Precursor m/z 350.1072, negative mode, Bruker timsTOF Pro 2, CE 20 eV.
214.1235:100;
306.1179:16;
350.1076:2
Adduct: [M-H]-
Neutral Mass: 351.1140
Formula: C17H21NO5S
Fragments: 306.1179 C16H20NO3S-, 214.1235 C14H16NO-
Neutral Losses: CO2 (carbon dioxide) to 306.1179
Smiles: O=C(O)C1CS(=O)(=O)CCN1C(=O)CC1CC(c2ccccc2)C1
